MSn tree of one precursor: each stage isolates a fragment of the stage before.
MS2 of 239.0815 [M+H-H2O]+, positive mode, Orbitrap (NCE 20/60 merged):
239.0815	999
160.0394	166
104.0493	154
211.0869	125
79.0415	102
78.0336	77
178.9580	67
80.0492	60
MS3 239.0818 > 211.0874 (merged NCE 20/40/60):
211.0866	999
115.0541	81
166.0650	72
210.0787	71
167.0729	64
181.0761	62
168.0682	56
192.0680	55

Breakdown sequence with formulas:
C14H11N2O2+ -(CO)-> C13H11N2O+
Formula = C14H12N2O3
Smiles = Cc1cccc(C(=O)O)c1NC(=O)c1ccncc1
